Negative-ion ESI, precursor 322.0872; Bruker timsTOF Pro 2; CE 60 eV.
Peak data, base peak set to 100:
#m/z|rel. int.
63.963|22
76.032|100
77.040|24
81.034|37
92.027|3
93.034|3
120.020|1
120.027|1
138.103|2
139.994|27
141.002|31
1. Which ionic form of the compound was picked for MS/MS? [M-H]-
2. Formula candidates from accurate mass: C14H17N3O4S (+1.5 ppm), C17H16F3NS (-3.3 ppm), C9H18ClN7O2S (+4.2 ppm), C12H14FN7OS (-6.1 ppm), C20H12F3N (+7.1 ppm); 63 CHNOPSFCl formulas within 10 ppm
3. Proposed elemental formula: C14H17N3O4S
4. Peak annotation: 141.002 C6H5O2S-; 93.034 C6H5O-; 77.040 C6H5-; 76.032 C6H4-; 63.963 O2S-
5. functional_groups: carboxylic acid, sulfonamide, benzene ring, pyrazole
6. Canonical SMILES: CC(C)(C)n1cc(NS(=O)(=O)c2ccc(C(=O)O)cc2)cn1
